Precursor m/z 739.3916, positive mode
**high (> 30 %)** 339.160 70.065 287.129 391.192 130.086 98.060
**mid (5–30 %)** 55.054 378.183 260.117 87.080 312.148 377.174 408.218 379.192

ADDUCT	[M+H]+
FORMULA	C40H50N8O6
DIAGNOSTIC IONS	70.065 = pyrrolinium (proline/pyrrolidine immonium)
NAME	Daclatasvir
SMILES	COC(=O)NC(C(=O)N1CCCC1c1ncc(-c2ccc(-c3ccc(-c4cnc(C5CCCN5C(=O)C(NC(=O)OC)C(C)C)[nH]4)cc3)cc2)[nH]1)C(C)C
INSTRUMENT	Orbitrap ID-X
COLLISION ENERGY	NCE 60
